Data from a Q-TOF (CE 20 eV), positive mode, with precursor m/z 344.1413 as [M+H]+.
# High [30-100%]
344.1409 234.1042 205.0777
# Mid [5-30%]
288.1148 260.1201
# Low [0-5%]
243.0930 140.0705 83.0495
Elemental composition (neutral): C18H18FN3O3
Structure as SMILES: c1cccc(F)c1-c1nnc(C2(C)CN(C(=O)C(C)OCC#C)C2)o1
